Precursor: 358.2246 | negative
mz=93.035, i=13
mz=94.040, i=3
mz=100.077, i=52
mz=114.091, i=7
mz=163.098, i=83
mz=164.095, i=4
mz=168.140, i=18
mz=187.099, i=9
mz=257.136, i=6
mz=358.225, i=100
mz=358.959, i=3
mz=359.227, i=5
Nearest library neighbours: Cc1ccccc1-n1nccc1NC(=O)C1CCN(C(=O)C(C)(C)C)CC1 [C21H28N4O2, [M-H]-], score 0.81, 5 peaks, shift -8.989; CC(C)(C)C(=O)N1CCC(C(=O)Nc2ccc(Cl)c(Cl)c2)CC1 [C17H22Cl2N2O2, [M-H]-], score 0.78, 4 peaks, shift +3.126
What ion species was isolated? [M-H]-
Which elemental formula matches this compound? C19H29N5O2
What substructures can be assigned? amide, piperidine, pyrrolidine, pyrimidine
Write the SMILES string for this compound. CC(C)(C)C(=O)N1CCC(C(=O)Nc2cncnc2N2CCCC2)CC1
Instrument: Bruker timsTOF Pro 2
Which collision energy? 40 eV
Collision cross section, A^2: 207.4
